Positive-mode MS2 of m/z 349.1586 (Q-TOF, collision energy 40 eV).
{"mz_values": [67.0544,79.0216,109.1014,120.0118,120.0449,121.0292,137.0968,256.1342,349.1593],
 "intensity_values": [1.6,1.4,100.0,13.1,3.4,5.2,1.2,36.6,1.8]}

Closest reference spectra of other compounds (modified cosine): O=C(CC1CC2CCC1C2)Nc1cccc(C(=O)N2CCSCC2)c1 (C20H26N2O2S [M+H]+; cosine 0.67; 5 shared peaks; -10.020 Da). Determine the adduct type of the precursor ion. [M+H]+. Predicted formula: C18H24N2O3S. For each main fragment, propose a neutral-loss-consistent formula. 256.1342 C16H18NO2+; 120.0449 C7H6NO+; 120.0118 C3H6NO2S+; 109.1014 C8H13+. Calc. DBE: 8. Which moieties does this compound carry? amide; benzene ring. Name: N-(4-{[dimethyl(oxo)-lambda6-sulfanylidene]carbamoyl}phenyl)-2-methylbicyclo[2.2.1]heptane-2-carboxamide. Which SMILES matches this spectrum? CC1(C(=O)Nc2ccc(C(=O)N=S(C)(C)=O)cc2)CC2CCC1C2.
